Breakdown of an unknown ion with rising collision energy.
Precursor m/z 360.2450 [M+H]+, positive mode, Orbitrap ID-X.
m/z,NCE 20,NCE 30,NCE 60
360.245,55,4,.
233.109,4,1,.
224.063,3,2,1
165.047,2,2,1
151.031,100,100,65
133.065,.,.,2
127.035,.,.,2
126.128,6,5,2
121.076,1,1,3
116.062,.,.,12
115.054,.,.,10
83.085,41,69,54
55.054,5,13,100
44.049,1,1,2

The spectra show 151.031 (C9H8Cl+) as the strongest signal at low energy, with 55.054 (C4H7+) taking its place at high energy.
{"fragments": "151.031 C9H8Cl+, 116.062 C9H8+, 115.054 C9H7+, 83.085 C6H11+, 55.054 C4H7+", "formula": "C23H34ClN", "smiles": "CCN(CC=Cc1ccc(C2CCCCC2)c(Cl)c1)C1CCCCC1"}
